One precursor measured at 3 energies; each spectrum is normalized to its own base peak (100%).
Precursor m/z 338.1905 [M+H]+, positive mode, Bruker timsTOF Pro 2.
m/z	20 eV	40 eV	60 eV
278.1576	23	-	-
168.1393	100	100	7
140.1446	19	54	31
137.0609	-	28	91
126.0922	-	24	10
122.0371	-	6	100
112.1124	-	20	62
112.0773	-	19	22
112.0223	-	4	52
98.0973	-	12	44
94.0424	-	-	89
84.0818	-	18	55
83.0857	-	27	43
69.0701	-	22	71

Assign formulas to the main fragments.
278.1576 C16H24NOS+, 168.1393 C10H18NO+, 140.1446 C9H18N+, 126.0922 C7H12NO+, 112.1124 C7H14N+, 112.0773 C6H10NO+, 112.0223 C5H6NS+, 98.0973 C6H12N+
Neutral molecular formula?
C17H27N3O2S
SMILES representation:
CCCC1CCCN(C(=O)CC(NC(N)=O)c2cccs2)CC1
Identify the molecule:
[3-oxo-3-(4-propylazepan-1-yl)-1-(thiophen-2-yl)propyl]urea
